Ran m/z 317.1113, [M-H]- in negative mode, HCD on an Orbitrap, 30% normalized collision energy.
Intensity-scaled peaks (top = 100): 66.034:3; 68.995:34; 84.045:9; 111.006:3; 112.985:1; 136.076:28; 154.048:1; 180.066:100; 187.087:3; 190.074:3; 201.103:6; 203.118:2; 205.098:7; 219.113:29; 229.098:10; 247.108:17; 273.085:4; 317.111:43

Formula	C14H17F3N2O3
Smiles	CC(C)c1ccc(C(=O)N2CCOC(C(F)(F)F)C2)c(=O)[nH]1
